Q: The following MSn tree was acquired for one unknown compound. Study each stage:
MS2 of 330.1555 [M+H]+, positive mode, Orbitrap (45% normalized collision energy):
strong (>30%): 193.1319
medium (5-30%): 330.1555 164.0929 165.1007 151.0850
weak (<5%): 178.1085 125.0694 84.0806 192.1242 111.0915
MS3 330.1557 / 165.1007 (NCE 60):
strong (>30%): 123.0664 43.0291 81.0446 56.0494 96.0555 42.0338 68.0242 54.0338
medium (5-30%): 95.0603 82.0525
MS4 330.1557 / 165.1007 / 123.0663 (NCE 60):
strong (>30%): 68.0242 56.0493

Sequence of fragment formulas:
C16H20N5O3+, minus C9H9O3 gives C7H11N5+, minus C2H4N gives C5H7N4+
formula: C16H19N5O3
smiles: Nc1nc(COc2ccc3c(c2)OCO3)nc(N2CCCCC2)n1
